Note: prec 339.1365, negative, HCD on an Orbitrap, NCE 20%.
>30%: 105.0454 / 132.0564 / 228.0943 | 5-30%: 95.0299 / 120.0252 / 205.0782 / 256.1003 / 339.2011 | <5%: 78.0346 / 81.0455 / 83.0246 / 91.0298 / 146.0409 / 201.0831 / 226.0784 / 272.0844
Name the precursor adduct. [M-H]-
Candidate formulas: C17H17FN6O (-3.0 ppm), C9H19ClF2N10 (-3.8 ppm), C10H22FN6O4P (+4.0 ppm); 32 CHNOPSFCl formulas within 5 ppm
What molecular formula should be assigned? C17H17FN6O
What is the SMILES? Cn1cc(-c2cn(C(C(=O)NC3CC3)c3ccc(F)cc3)nn2)cn1
